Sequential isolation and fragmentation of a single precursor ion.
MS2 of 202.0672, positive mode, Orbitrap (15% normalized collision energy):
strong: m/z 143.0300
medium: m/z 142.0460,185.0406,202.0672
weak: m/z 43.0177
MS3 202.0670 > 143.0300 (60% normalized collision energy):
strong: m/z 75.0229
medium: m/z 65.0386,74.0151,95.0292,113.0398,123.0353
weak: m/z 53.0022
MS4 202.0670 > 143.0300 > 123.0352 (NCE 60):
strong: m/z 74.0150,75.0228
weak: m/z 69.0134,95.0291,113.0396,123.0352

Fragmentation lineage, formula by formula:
C9H10F2NO2+ -(C2H5NO)-> C7H5F2O+
In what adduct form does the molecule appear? [M+H]+. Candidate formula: C9H9F2NO2. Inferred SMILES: NC(CC(=O)O)c1c(F)cccc1F.
